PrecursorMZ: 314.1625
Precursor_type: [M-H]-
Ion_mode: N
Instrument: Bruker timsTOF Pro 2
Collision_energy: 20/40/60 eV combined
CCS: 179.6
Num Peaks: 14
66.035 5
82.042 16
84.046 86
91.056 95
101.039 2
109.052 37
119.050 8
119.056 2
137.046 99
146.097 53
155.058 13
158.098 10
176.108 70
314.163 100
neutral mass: 315.1695
precursor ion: C16H20N5O2-
fragments: 176.108 C11H14NO-; 146.097 C10H12N-; 137.046 C5H5N4O-; 91.056 C7H7-; 84.046 C4H6NO-
formula: C16H21N5O2
rdbe: 9
groups: urea; benzene ring; morpholine
smiles: Cn1ncnc1CNC(=O)N1CCOC(Cc2ccccc2)C1
